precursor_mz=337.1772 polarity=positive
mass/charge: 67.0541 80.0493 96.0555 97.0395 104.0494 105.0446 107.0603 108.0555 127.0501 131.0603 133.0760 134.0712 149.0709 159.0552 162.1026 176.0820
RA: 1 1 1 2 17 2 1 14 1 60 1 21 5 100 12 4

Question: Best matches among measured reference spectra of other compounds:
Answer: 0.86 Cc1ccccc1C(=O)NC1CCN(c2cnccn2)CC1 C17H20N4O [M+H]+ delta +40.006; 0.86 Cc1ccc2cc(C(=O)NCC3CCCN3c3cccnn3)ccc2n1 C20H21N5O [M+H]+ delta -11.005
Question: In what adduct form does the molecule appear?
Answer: [M+H]+
Question: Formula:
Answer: C18H20N6O
Question: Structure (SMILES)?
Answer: O=C(NC1CCCN(c2ncccn2)C1)c1ccn2c(C)cnc2c1
Question: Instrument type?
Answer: Orbitrap ID-X
Question: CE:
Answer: NCE 60%
